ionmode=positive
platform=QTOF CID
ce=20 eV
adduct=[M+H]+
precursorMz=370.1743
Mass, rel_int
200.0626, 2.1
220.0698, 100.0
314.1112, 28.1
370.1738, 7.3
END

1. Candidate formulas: C18H22F3N3O2 (+1.7 ppm), C15H29ClFN3O2S (+4.7 ppm), C13H20F5N7 (-8.2 ppm), C21H19N7 (-8.6 ppm); 68 CHNOPSFCl formulas within 10 ppm
2. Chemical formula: C18H22F3N3O2
3. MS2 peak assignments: 314.1112 C14H15F3N3O2+; 220.0698 C8H9F3N3O+
4. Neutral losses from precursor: C4H8 (butene) to 314.1112
5. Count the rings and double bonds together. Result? 8
6. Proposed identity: N-[2-(4-tert-butylphenoxy)ethyl]-2-[3-(trifluoromethyl)-1H-pyrazol-1-yl]acetamide
7. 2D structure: CC(C)(C)c1ccc(OCCNC(=O)Cn2ccc(C(F)(F)F)n2)cc1
